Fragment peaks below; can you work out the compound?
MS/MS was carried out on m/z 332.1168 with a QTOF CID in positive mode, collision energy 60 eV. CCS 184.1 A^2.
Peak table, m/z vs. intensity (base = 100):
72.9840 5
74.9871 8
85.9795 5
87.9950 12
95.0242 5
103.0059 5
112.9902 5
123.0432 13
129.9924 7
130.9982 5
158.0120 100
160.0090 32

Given [M+H]+, one obtains M = 332.1168 - 1.0073 = 331.1095 Da.
60 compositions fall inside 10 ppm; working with C17H18ClN3O2 (+2.3 ppm; RDBE 10).
Can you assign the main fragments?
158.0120 C5H5ClN3O+, loss of C12H14O
129.9924 C4H3ClN2O+, loss of C13H16NO
112.9902 C4H2ClN2+, loss of C13H17NO2
103.0059 C3H4ClN2+, loss of C14H15NO2
95.0242 C4H3N2O+, loss of C13H16ClNO
The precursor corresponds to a C17H18ClN3O2 species with structure CCOc1ccc(C2=CCN(c3cn[nH]c(=O)c3Cl)CC2)cc1.
